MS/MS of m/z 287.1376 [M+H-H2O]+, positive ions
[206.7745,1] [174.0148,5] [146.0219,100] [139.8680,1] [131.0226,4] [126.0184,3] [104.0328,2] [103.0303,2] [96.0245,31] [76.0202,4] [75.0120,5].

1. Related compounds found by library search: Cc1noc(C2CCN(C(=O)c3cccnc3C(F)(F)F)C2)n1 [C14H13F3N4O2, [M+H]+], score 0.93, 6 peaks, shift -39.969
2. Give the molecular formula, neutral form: C14H19F3N2O2
3. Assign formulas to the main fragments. 146.0219 C6H3F3N+
4. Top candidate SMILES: CCC(C)(CNC(=O)c1cccnc1C(F)(F)F)C(C)O
5. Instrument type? Bruker timsTOF Pro 2
6. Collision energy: 60 eV
7. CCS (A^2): 163.8
